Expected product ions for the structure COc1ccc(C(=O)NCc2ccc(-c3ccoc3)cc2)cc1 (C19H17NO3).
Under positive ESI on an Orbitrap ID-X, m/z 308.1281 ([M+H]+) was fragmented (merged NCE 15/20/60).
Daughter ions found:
<128.0618, 113>,<129.0697, 39>,<135.0440, 235>,<145.0646, 20>,
<157.0647, 999>,<308.1284, 150>
